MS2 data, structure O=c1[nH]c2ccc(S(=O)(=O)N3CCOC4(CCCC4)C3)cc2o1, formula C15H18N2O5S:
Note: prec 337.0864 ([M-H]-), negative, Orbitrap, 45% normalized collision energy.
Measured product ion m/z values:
65.9981:2 68.0136:5 81.0215:3[C4H3NO-] 133.0163:100[C7H3NO2-] 136.0032:2 149.0112:56 196.9781:24[C7H3NO4S-] 337.0860:44[C15H17N2O5S-]
